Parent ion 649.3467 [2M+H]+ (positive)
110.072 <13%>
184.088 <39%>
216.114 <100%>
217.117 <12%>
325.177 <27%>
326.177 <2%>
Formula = C17H20N6O
Fragments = 325.177 C17H21N6O+; 216.114 C12H14N3O+; 184.088 C11H10N3+; 110.072 C5H8N3+
Smiles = COC1CC(c2nnc3n2CCC3)N(c2ccc(C)c(C#N)n2)C1
Instrument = Bruker timsTOF Pro 2
Collision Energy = 60 eV
Ccs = 245.2
